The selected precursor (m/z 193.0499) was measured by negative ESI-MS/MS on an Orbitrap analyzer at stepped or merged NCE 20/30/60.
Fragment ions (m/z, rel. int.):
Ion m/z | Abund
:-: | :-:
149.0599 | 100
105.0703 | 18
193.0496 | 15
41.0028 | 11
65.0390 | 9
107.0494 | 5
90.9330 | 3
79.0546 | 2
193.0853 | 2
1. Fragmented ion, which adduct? [M-H]-
2. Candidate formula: C10H10O4
3. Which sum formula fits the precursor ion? C10H9O4-
4. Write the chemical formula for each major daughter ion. 149.0599 C9H9O2-; 105.0703 C8H9-; 41.0028 C2HO-
5. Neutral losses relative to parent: CO2 (carbon dioxide) to 149.0599
6. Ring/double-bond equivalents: 6
7. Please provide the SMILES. O=C(O)CC1COc2cc(O)ccc21
